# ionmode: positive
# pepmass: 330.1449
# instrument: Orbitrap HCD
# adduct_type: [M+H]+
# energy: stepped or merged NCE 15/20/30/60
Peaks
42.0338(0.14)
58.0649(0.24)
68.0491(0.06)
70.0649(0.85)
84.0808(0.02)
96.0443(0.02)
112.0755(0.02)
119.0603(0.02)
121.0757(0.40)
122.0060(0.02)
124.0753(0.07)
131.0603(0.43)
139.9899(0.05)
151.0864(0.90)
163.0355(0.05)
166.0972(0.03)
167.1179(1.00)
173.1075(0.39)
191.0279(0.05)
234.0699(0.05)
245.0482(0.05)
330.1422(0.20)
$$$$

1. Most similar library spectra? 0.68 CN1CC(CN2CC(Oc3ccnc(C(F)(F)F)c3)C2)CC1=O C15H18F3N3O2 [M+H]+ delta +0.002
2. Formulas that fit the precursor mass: C17H19N3O4 (+0.2 ppm), C12H22F3N3O2S (-2.6 ppm), C12H20ClN7O2 (+2.8 ppm), C18H15N7 (-3.9 ppm); 25 CHNOPSFCl formulas within 5 ppm
3. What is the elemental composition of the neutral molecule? C17H19N3O4
4. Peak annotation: 151.0864 C8H11N2O+; 131.0603 C8H7N2+; 121.0757 C7H9N2+; 42.0338 C2H4N+
5. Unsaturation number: 10
6. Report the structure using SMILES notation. COC(=O)c1ccc(C(=O)NCc2nn(C)c3c2COCC3)cc1
